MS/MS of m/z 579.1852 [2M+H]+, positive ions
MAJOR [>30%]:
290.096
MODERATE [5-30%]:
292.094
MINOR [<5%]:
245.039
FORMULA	C14H15N3O2S
INSTRUMENT	Bruker timsTOF Pro 2
COLLISION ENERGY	20 eV
CCS	229.1
